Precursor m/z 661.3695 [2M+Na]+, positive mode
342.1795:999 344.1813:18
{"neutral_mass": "319.1896", "formula": "C17H25N3O3", "instrument": "Bruker timsTOF Pro 2", "collision_energy": "40 eV", "ccs": "258.4"}
